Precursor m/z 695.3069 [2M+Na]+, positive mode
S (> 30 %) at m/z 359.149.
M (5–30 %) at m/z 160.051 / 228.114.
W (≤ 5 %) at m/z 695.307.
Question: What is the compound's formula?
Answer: C19H20N4O2
Question: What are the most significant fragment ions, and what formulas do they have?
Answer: 359.149 C19H20N4NaO2+; 228.114 C13H14N3O+; 160.051 C8H6N3O+
Question: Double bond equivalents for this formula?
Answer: 12
Question: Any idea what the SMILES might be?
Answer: O=C(Nc1nc2ccccc2n1C1CCCC1)c1cc(C2CC2)on1
Question: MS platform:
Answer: Bruker timsTOF Pro 2
Question: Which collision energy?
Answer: stepped 20/40/60 eV
Question: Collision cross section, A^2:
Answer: 287.0
